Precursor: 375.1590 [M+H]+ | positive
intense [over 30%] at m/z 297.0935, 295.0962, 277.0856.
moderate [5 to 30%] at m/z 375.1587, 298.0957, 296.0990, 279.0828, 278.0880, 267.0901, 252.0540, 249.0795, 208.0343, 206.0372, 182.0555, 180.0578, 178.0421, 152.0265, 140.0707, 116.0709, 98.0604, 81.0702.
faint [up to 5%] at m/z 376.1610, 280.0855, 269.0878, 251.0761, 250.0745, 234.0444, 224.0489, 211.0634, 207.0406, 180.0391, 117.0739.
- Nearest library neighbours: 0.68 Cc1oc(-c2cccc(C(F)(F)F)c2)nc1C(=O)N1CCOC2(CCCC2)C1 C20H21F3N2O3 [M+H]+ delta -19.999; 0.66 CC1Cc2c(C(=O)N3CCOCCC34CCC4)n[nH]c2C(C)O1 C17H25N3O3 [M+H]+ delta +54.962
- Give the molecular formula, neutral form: C19H23ClN4O2
- Top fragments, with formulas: 295.0962 C13H16ClN4O2+, 277.0856 C13H14ClN4O+, 140.0707 C7H10NO2+, 98.0604 C5H8NO+, 81.0702 C6H9+
- Substance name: 6-[1-(3-chlorophenyl)-5-ethyl-1H-1,2,3-triazole-4-carbonyl]-9-oxa-6-azaspiro[4.5]decane
- Suggested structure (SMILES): CCc1c(C(=O)N2CCOCC23CCCC3)nnn1-c1cccc(Cl)c1
- Which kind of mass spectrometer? Bruker timsTOF Pro 2
- Which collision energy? 20 eV
- CCS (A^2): 190.8
